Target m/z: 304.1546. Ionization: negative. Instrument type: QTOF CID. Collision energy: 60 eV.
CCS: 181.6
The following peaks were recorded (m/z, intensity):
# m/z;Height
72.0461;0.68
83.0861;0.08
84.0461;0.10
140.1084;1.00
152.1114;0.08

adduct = [M-H]-
candidate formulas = C15H25F2NOS (-2.0 ppm), C17H23NO4 (-2.7 ppm), C10H23N7O2S (-5.0 ppm); 18 CHNOPSFCl formulas within 10 ppm
formula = C17H23NO4
precursor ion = C17H22NO4-
fragments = 140.1084 C8H14NO-, 84.0461 C4H6NO-, 72.0461 C3H6NO-
groups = carboxylic acid; amide; benzene ring
smiles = CN(Cc1ccc(C(=O)O)cc1)C(=O)CCC1CCCCO1
name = 4-{[N-methyl-3-(oxan-2-yl)propanamido]methyl}benzoic acid
